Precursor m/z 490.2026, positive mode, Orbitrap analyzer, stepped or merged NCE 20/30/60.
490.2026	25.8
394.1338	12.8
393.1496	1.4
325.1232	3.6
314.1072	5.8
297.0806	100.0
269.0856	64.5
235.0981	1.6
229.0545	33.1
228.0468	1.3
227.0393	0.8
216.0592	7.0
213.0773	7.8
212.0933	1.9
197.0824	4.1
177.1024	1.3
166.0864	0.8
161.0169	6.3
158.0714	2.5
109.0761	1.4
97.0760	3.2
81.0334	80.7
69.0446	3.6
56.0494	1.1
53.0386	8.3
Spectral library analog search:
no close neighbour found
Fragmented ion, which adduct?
[M+H]+
What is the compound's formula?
C25H27N7O2S
Compound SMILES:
CCC(Sc1nc2ccccc2c2nc(CCn3nc(C)cc3C)nn12)C(=O)NCc1ccco1
